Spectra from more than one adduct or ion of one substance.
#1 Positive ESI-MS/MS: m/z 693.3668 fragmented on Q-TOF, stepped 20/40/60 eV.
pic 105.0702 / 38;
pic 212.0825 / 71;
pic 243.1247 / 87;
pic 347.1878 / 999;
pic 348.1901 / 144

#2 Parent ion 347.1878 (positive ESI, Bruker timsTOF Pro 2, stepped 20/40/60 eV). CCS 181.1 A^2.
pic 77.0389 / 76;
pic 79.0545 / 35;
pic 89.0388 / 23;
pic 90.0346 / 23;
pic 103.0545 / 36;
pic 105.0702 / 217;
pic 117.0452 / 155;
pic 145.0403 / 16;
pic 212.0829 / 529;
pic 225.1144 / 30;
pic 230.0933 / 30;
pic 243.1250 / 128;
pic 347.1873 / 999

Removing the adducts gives 346.1798 from 693.3668 as [2M+H]+, 346.1805 from 347.1878 as [M+H]+.
formula	C21H22N4O
fragments	from the [M+H]+ precursor, 243.1250 C13H15N4O+, 212.0829 C12H10N3O+, 105.0702 C8H9+, 103.0545 C8H7+, 77.0389 C6H5+
name	5-cyclopropyl-N-methyl-1-phenyl-N-(2-phenylethyl)-1H-1,2,4-triazole-3-carboxamide
smiles	CN(CCc1ccccc1)C(=O)c1nc(C2CC2)n(-c2ccccc2)n1
